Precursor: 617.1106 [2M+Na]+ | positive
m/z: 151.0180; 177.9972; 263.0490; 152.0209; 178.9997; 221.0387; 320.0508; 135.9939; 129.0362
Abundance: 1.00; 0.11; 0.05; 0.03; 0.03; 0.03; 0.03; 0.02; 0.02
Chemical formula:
C12H15N3O2S2
Hydrogen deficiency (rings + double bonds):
7
Structure, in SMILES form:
c1(C)cc(S(=O)(=O)Nc2n[nH]cc2SC)ccc1C
Which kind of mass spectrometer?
Bruker timsTOF Pro 2
Which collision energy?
60 eV
CCS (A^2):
289.6
